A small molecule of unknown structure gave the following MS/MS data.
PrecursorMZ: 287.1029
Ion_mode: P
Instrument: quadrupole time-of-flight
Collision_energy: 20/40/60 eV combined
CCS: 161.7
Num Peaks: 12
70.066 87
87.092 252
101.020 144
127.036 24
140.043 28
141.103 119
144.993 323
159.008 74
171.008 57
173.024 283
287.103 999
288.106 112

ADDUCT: [M+H]+
FORMULA: C13H16F2N2OS
SMILES: NC1CCN(C(=O)CCSc2cc(F)ccc2F)C1
